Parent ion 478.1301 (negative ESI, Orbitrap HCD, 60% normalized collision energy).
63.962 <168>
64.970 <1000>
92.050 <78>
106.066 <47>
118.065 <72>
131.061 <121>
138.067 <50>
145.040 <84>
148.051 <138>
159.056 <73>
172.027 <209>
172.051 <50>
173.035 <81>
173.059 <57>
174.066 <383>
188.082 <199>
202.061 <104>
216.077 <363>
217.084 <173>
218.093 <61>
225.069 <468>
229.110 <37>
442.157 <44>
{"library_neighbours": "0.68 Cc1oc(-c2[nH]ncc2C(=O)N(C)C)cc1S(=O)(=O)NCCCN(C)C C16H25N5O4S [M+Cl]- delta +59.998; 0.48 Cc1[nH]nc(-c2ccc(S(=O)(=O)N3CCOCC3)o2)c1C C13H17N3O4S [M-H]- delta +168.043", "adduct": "[M+Cl]-", "neutral_mass": "443.1627", "candidate_formulas": "C17H27ClN7O3P (+1.2 ppm), C19H27F2N5OS2 (-4.1 ppm), C13H26F5N5O4S (-4.2 ppm), C21H25N5O4S (-4.6 ppm), C11H29ClF3N9S2 (-4.7 ppm); 98 CHNOPSFCl formulas within 5 ppm", "formula": "C21H25N5O4S", "fragments": "138.067 C6H8N3O-, 131.061 C8H7N2-, 118.065 C8H8N-, 106.066 C7H8N-, 92.050 C6H6N-, 64.970 HO2S-, 63.962 O2S-", "name": "N,N-DIMETHYL-5-{5-METHYL-4-[(4-PHENYLPIPERAZIN-1-YL)SULFONYL]FURAN-2-YL}-1H-PYRAZOLE-4-CARBOXAMIDE", "smiles": "Cc1oc(-c2[nH]ncc2C(=O)N(C)C)cc1S(=O)(=O)N1CCN(c2ccccc2)CC1"}
